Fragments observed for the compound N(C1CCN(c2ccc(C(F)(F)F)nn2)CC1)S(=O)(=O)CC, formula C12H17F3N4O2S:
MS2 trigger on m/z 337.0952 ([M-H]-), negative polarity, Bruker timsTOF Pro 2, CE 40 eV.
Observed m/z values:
#MZ Abundance
134.0282 100
162.0287 89
245.1022 86
108.0124 35
79.9813 29
337.0963 28
64.9708 26
115.0099 22
63.9622 17
177.0830 15
190.0595 15
105.9969 15
93.0016 13
116.0314 10
157.0779 8
309.0633 8
